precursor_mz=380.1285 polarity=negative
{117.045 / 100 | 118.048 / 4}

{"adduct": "[M-H]-", "candidate_formulas": "C20H20ClN5O (+0.4 ppm), C19H20N5O2P (+0.8 ppm), C23H21F2NS (-1.3 ppm), C15H26ClFN3O3P (-7.0 ppm), C13H24F4NO5P (+7.8 ppm); 108 CHNOPSFCl formulas within 10 ppm", "formula": "C20H20ClN5O", "precursor_ion": "C20H19ClN5O-", "groups": "amide, aniline nitrogen, benzene ring, pyrrolidine, aryl chloride", "smiles": "O=C(c1cc(Cl)ccc1NCc1ncnn1-c1ccccc1)N1CCCC1", "name": "4-chloro-N-[(1-phenyl-1H-1,2,4-triazol-5-yl)methyl]-2-(pyrrolidine-1-carbonyl)aniline", "instrument": "Bruker timsTOF Pro 2", "collision_energy": "60 eV", "ccs": "188.0"}
